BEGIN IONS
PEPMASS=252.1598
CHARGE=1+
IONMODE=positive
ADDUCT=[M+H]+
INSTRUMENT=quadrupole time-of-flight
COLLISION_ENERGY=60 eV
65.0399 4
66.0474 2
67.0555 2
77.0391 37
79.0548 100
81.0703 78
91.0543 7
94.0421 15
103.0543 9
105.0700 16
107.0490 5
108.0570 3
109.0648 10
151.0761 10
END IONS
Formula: C14H21NO3
Smiles: C(NC(=O)c1cc(C(C)C)oc1C)C1CCCO1
